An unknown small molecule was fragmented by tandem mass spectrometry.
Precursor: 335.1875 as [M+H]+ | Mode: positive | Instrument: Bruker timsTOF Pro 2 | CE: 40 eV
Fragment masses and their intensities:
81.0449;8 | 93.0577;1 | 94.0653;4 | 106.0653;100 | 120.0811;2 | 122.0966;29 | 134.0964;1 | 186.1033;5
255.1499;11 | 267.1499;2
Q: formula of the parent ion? C20H23N4O+. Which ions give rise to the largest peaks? 255.1499 C16H19N2O+; 122.0966 C8H12N+; 106.0653 C7H8N+. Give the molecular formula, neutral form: C20H22N4O. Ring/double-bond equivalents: 12. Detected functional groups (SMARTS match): amide; aniline nitrogen; benzene ring; imidazole. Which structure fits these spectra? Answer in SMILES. CCN(C(=O)Cc1ccc(NCc2ncc[nH]2)cc1)c1ccccc1. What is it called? N-ethyl-2-(4-{[(1H-imidazol-2-yl)methyl]amino}phenyl)-N-phenylacetamide.
